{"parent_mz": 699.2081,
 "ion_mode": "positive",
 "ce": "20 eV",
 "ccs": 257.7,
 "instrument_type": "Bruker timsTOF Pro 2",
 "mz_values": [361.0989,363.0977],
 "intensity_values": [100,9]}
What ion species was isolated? [2M+Na]+
Empirical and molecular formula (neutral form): C19H18N2O2S
Calculate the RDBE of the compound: 12
